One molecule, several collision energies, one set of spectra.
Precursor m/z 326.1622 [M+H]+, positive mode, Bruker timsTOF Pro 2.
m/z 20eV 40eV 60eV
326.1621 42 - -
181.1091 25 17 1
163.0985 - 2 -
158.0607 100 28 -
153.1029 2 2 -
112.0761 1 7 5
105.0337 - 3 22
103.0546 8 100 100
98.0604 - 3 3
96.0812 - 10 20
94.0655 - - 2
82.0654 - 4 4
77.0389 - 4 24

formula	C17H19N5O2
smiles	n1(CC2(O)CCN(Cc3ncc(-c4ccccc4)o3)C2)ccnn1
